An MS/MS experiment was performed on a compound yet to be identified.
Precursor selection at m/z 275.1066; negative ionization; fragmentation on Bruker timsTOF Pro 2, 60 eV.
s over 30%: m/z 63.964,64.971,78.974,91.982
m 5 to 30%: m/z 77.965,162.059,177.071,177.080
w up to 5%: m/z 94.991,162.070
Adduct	[M-H]-
Formula	C11H20N2O4S
Smiles	CC1CCCN(S(=O)(=O)N2CCC(C(=O)O)C2)C1
